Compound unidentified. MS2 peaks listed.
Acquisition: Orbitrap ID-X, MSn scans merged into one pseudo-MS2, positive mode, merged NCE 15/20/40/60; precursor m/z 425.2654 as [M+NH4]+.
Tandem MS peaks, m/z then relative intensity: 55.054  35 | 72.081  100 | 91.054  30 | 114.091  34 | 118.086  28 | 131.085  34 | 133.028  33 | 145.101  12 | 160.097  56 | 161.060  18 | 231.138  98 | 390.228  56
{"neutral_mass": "407.2308", "precursor_ion": "C22H37N2O6+", "fragments": "231.138 C15H19O2+, 160.097 C7H14NO3+, 72.081 C4H10N+", "diagnostic_ions": "72.081 = valine immonium", "formula": "C22H33NO6", "rdbe": "7", "class": "Organoheterocyclic compounds / Naphthofurans", "groups": "ester; lactone; amide; alcohol", "smiles": "CC(=O)NC(C(=O)OC1CCC(C)(C)C2CC=C3C(=O)OCC3(O)C12C)C(C)C", "name": "Berkedrimane B", "reported_from": "Penicillium solitum"}
